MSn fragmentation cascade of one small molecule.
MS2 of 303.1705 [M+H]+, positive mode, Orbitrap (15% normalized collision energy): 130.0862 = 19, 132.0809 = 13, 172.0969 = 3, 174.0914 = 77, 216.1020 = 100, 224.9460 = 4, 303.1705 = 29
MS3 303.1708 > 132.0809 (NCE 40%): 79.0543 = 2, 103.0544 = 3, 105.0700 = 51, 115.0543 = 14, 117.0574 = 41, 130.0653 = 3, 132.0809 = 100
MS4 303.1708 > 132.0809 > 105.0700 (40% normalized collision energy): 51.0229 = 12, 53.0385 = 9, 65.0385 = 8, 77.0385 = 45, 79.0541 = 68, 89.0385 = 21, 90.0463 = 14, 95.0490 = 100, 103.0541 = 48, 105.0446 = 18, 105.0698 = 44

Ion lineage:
C17H23N2O3+ -(C8H13NO3)-> C9H10N+ -(CHN)-> C8H9+
Predicted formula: C17H22N2O3. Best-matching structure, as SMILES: CC(=O)N1CCc2ccccc2C1CC(=O)N1CC(C)(O)C1.
